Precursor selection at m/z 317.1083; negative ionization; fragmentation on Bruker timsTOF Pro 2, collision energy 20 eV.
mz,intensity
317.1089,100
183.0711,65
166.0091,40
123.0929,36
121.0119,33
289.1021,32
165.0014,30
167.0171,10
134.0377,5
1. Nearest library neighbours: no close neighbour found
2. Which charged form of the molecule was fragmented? [M-H]-
3. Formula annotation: C15H18N4O2S
4. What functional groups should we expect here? carboxylic acid, thioether, benzene ring
5. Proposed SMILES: O=C(O)c1ccc(CSc2nnnn2C2CCCCC2)cc1
